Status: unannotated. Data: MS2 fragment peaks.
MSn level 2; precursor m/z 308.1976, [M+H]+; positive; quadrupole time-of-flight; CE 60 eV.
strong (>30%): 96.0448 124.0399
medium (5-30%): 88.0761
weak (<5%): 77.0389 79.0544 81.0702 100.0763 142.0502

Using [M+H]+, the arithmetic 308.1976 - 1.0073 gives 307.1903 Da for M.
Candidates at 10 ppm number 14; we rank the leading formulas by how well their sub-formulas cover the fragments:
C16H25N3O3 +2.4 ppm, 100%
C9H25N9OS +0.2 ppm, 97%
C11H26ClN7O +5.2 ppm, 70%
C10H26N7O2P +5.7 ppm, 39%
C9H22FN9O2 +7.4 ppm, 39%
Fragment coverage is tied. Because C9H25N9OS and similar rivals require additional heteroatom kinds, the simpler C16H25N3O3 is chosen (+2.4 ppm; RDBE 6).
Interpretation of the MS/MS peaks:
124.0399 C6H6NO2+, loss of C10H20N2O
96.0448 C5H6NO+, loss of C11H20N2O2
88.0761 C4H10NO+, loss of C12H16N2O2
81.0702 C6H9+, loss of C10H17N3O3
79.0544 C6H7+, loss of C10H19N3O3
The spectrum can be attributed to 4-[1-(2-ethyl-1,3-oxazole-4-carbonyl)-4-methylpiperidin-4-yl]morpholine, C16H25N3O3, CCc1nc(C(=O)N2CCC(C)(N3CCOCC3)CC2)co1.
